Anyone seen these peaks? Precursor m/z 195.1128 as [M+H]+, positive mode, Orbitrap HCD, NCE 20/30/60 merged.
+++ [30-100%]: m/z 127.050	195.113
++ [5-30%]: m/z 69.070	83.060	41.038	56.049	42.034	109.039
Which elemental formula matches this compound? C10H14N2O2
Enter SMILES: Cc1c(C(=O)O)cnn1C1CCCC1
